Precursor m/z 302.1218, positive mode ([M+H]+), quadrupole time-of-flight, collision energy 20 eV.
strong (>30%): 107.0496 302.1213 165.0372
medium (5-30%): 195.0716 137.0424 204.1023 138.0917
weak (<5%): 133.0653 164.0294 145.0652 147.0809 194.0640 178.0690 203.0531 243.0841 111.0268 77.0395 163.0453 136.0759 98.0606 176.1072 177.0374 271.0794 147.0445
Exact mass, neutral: 301.1136
Deduce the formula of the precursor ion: C17H20NO2S+
Which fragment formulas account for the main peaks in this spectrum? 204.1023 C12H14NO2+; 195.0716 C10H13NOS+; 165.0372 C9H9OS+; 164.0294 C9H8OS+; 138.0917 C8H12NO+; 137.0424 C8H9S+; 133.0653 C9H9O+; 107.0496 C7H7O+
Looking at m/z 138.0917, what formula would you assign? C8H12NO+
Which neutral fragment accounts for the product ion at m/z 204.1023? C5H6S
Anyone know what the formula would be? C17H19NO2S
Anyone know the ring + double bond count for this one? 9
Functional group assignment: amide, phenol, benzene ring, thiophene
Proposed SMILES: Cc1ccc(C2CC2C(=O)N(C)Cc2cccc(O)c2)s1
